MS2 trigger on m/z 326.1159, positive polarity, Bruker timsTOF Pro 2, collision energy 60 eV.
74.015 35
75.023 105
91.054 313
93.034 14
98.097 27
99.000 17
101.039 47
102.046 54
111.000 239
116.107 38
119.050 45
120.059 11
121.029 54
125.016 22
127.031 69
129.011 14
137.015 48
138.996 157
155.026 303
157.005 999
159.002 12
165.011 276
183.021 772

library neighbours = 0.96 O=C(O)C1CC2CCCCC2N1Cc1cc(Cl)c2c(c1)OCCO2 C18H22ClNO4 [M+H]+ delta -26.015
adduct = [M+H]+
candidate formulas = C16H20ClNO4 (+1.7 ppm), C12H21F2N3OS2 (-2.4 ppm), C8H18F3N3O7 (-3.3 ppm), C11H17F6NO3 (-8.1 ppm), C13H19F3NO3P (+9.7 ppm); 56 CHNOPSFCl formulas within 10 ppm
formula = C16H20ClNO4
fragments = 183.021 C9H8ClO2+, 165.011 C9H6ClO+, 157.005 C7H6ClO2+, 155.026 C8H8ClO+, 138.996 C7H4ClO+, 111.000 C6H4Cl+, 91.054 C7H7+, 75.023 C6H3+
smiles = CC1CN(C(=O)Cc2cc(Cl)c3c(c2)OCCO3)C(C)CO1
